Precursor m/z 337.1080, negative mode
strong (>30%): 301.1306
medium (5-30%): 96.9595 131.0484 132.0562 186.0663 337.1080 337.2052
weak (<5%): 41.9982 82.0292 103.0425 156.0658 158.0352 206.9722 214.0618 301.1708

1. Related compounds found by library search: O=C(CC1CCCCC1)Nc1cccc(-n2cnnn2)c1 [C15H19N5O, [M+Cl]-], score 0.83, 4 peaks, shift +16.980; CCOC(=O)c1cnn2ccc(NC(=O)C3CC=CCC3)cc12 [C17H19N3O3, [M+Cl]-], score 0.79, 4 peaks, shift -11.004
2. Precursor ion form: [M+Cl]-
3. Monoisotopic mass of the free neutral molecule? 302.1379
4. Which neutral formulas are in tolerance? C12H19FN4O4 (-1.4 ppm), C15H18N4O3 (+2.3 ppm), C13H23N2O4P (-3.1 ppm), C14H23ClN2O3 (-3.7 ppm); 15 CHNOPSFCl formulas within 5 ppm
5. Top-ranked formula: C15H18N4O3
6. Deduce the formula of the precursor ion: C15H18ClN4O3-
7. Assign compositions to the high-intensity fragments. 301.1306 C15H17N4O3-; 186.0663 C10H8N3O-; 132.0562 C7H6N3-
8. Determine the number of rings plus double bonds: 9
9. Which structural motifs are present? amide; lactam; methoxy; benzene ring; pyrazole
10. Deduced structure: COCCN1CC(C(=O)Nc2ccc3[nH]ncc3c2)CC1=O
11. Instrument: Orbitrap ID-X
12. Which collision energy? merged NCE 15/20/60
